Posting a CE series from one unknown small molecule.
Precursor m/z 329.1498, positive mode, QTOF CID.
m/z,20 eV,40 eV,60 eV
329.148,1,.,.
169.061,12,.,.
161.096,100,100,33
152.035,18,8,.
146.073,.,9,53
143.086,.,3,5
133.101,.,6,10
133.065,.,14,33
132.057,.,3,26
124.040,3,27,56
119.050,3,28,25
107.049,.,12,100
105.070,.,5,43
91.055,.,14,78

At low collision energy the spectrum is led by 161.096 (C11H13O+); at high energy, 107.049 (C7H7O+) takes over.
What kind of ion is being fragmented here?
[M+H]+
MS2 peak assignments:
169.061 C7H9N2O3+; 161.096 C11H13O+; 152.035 C7H6NO3+; 146.073 C10H10O+; 133.065 C9H9O+; 132.057 C9H8O+; 124.040 C6H6NO2+; 119.050 C8H7O+
Molecular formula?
C18H20N2O4
Annotation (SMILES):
c12ccccc1OC(C)(C)CC2NC(=O)c1ccoc1CC(N)=O
